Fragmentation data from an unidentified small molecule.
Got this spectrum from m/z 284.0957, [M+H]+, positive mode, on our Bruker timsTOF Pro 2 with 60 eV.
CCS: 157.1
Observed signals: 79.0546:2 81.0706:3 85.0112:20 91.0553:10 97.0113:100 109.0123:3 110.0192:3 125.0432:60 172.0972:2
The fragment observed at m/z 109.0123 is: C6H5S+
What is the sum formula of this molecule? C13H17NO4S
Translate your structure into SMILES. CC(C)(C(=O)N1CCOC(C(=O)O)C1)c1cccs1
